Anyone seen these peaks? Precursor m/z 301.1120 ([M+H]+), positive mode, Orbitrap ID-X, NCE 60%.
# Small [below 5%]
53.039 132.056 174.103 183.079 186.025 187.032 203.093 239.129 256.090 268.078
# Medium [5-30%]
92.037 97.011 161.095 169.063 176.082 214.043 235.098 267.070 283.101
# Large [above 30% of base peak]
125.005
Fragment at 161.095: C9H11N3+. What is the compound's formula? C15H16N4OS. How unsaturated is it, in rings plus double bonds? 10. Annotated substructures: amide, pyridine, thiophene. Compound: 3-METHYL-N-[2-(PROPAN-2-YL)-[1,2,4]TRIAZOLO[1,5-A]PYRIDIN-8-YL]THIOPHENE-2-CARBOXAMIDE. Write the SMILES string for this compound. c1(C)ccsc1C(=O)Nc1cccn2nc(C(C)C)nc12.
